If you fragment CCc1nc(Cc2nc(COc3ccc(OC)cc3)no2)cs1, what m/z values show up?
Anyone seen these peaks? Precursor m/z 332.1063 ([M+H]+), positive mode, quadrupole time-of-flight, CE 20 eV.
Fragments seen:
No.,m/z,RelativeIntensity,label
1,126.038,13,C6H8NS+
2,137.060,3,C8H9O2+
3,138.055,3,
4,154.033,54,
5,162.056,38,
6,179.082,100,C9H11N2O2+
